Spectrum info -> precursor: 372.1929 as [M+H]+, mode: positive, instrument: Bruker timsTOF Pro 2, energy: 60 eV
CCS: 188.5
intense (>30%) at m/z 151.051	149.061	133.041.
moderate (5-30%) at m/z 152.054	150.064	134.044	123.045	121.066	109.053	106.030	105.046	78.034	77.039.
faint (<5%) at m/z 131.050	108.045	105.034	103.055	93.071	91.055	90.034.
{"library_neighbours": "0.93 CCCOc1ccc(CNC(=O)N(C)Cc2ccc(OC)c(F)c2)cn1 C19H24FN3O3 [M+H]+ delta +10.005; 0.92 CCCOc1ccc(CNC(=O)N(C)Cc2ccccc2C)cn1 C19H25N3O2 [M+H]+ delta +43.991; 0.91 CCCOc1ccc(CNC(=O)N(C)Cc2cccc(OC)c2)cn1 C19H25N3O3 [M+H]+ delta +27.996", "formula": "C20H25N3O4", "smiles": "CC(C)Oc1ccc(CNC(=O)N(C)Cc2ccc3c(c2)OCCO3)cn1"}
